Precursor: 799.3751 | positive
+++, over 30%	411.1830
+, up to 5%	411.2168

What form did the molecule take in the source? [2M+Na]+. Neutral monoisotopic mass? 388.1933. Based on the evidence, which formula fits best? C20H28N4O2S. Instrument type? Bruker timsTOF Pro 2. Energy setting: 20 eV. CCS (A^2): 286.2.
